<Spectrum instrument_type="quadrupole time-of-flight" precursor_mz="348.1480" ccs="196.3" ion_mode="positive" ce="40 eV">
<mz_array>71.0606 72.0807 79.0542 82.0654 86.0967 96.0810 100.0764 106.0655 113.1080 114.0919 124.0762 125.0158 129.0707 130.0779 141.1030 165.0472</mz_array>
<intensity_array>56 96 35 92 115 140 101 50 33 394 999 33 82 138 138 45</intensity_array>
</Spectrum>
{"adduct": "[M+H]+", "fragments": "141.1030 C7H13N2O+; 130.0779 C10H10+; 124.0762 C7H10NO+; 100.0764 C5H10NO+; 96.0810 C6H10N+", "formula": "C18H22ClN3O2", "rdbe": "9", "smiles": "Cc1noc(C(C)C)c1NC(=O)NC1CC(c2ccc(Cl)cc2)C1", "name": "1-[3-methyl-5-(propan-2-yl)-1,2-oxazol-4-yl]-3-[(1r,3r)-3-(4-chlorophenyl)cyclobutyl]urea"}
